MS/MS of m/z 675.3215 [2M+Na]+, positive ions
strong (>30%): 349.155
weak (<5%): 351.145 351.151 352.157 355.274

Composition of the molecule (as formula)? C16H26N2O3S. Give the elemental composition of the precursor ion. C32H52N4NaO6S2+. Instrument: Bruker timsTOF Pro 2. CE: 60 eV. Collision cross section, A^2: 267.9.
